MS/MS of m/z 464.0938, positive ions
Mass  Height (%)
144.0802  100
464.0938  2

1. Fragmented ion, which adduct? [M+H]+
2. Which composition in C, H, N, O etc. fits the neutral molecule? C20H21N3O6S2
3. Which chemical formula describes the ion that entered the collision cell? C20H22N3O6S2+
4. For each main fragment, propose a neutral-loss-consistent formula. 144.0802 C10H10N+
5. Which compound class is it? Sulfanilides
6. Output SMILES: COc1ccc(N2C(=O)CCS2(=O)=O)cc1S(=O)(=O)NCCc1c[nH]c2ccccc12
7. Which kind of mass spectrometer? Orbitrap ID-X
8. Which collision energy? NCE 15
